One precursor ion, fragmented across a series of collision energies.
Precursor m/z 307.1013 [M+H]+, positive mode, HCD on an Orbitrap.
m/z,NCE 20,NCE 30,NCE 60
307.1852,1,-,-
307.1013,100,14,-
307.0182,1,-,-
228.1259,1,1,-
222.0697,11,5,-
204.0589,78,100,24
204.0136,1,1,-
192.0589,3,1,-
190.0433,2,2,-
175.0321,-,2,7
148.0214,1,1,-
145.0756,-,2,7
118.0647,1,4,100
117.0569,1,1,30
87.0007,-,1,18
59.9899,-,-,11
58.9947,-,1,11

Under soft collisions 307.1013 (C17H15N4S+) leads; under hard collisions 118.0647 (C8H8N+) leads.
Fragment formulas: 204.0589 C10H10N3S+; 118.0647 C8H8N+; 117.0569 C8H7N+. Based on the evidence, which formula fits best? C17H14N4S. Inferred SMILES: Cc1cccc(-c2nc3n(n2)N=C(c2ccccc2)CS3)c1.
